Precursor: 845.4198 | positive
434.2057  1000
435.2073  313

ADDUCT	[2M+Na]+
NEUTRAL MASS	411.2158
FORMULA	C23H29N3O4
FRAGMENTS	434.2057 C23H29N3NaO4+
INSTRUMENT	Bruker timsTOF Pro 2
COLLISION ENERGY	40 eV
CCS	285.1
